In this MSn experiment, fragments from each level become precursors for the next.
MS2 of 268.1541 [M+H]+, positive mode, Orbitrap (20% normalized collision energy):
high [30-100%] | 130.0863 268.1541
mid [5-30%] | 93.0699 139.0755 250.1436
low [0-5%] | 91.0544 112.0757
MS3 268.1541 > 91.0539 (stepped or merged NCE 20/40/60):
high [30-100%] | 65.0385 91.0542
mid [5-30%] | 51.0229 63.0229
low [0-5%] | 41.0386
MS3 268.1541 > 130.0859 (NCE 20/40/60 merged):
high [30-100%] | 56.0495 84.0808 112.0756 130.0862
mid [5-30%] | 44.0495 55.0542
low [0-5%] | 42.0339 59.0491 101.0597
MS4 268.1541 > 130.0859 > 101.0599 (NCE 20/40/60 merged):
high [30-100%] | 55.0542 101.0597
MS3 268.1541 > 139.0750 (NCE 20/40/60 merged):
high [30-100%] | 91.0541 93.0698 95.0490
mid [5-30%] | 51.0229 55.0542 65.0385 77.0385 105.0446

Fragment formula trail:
C14H22NO4+ -(C7H15NO4)-> C7H7+
C14H22NO4+ -(C8H10O2)-> C6H12NO2+ -(CH3N)-> C5H9O2+
C14H22NO4+ -(C6H11NO2)-> C8H11O2+
Question: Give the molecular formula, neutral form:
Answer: C14H21NO4
Question: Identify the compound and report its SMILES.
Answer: O=C(O)C1CCCN(C(=O)C2CC23CCOCC3)C1
